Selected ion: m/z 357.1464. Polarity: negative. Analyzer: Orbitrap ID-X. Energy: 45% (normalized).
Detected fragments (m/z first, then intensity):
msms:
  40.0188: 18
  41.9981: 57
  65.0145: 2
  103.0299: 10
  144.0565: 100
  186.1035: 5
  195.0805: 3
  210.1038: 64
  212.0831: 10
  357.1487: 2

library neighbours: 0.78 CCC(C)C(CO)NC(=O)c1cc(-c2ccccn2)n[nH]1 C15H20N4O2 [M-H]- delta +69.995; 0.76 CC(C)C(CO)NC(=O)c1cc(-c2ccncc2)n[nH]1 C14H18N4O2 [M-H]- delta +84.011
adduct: [M-H]-
neutral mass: 358.1542
formula: C20H18N6O
fragments: 212.0831 C12H10N3O-; 186.1035 C11H12N3-; 144.0565 C8H6N3-; 41.9981 CNO-
smiles: Cc1ncn(-c2ccc(NC(=O)c3cc(-c4ccccn4)n[nH]3)cc2)c1C
